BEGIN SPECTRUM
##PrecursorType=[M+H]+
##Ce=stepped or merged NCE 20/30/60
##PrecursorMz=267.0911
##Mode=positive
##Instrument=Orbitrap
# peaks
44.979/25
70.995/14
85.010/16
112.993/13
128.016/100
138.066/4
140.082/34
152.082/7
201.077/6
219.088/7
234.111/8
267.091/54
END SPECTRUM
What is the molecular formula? C11H14N4O2S. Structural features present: alcohol; methoxy; pyrimidine. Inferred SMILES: COc1cc(CN(C)c2nccc(CO)n2)sn1.
